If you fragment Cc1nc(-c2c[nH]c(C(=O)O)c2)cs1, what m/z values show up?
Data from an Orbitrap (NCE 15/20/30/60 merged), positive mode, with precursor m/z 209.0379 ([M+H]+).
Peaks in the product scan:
+++ over 30% | 122.0057 191.0272 [C9H7N2OS+] 209.0379 [C9H9N2O2S+]
++ 5 to 30% | 44.9793 78.0337 [C5H4N+] 94.9948 136.0214 163.0324 [C8H7N2S+]
+ up to 5% | 80.0493 112.0214 150.0007 165.0480 [C8H9N2S+]
